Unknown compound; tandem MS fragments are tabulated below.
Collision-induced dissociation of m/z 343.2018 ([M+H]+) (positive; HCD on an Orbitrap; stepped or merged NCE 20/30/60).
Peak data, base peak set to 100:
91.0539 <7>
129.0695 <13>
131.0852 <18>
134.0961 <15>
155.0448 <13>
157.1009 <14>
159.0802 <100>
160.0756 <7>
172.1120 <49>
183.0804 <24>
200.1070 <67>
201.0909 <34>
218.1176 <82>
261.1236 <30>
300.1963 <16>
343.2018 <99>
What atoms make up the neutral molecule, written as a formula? C20H26N2O3. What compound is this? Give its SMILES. CCc1ccc(C2NC(=O)NC(C)=C2C(=O)OC2CCCCC2)cc1.
